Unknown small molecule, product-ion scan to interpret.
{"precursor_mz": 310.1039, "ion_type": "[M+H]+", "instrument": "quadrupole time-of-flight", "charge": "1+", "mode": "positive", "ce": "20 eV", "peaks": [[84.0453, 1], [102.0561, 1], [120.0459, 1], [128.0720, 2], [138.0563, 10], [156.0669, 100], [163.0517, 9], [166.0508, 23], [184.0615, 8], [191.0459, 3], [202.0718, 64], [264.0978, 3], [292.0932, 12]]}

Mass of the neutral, [M+H]+ basis: 310.1039 - 1.0073 = 309.0966 Da
Mass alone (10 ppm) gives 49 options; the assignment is C13H15N3O6, error +1.7 ppm, RDBE 8.
Sub-formulas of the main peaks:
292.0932 C13H14N3O5+, loss of water (H2O)
264.0978 C12H14N3O4+, loss of formic acid (or H2O + CO) (CH2O2)
163.0517 C8H7N2O2+, loss of C5H9NO4
156.0669 C7H10NO3+, loss of C6H6N2O3
138.0563 C7H8NO2+, loss of C6H8N2O4
Confirmed: CC(O)(CNC(=O)CCc1nc(-c2ccco2)no1)C(=O)O (C13H15N3O6).
